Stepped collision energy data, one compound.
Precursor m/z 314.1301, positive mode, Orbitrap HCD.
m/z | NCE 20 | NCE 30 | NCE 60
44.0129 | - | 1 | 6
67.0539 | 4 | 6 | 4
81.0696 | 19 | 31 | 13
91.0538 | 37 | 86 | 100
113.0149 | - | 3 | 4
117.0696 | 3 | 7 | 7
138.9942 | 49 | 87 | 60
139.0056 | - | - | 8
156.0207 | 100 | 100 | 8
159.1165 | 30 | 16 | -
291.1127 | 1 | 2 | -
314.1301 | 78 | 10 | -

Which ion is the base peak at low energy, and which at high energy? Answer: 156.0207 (C7H7ClNO+) and 91.0538 (C7H7+), respectively.
What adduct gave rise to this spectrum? [M+H]+
What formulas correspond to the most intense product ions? 159.1165 C12H15+; 156.0207 C7H7ClNO+; 138.9942 C7H4ClO+; 91.0538 C7H7+; 81.0696 C6H9+
Q: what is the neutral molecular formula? C19H20ClNO
What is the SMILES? O=C(NCC1(c2ccccc2)CCCC1)c1ccc(Cl)cc1
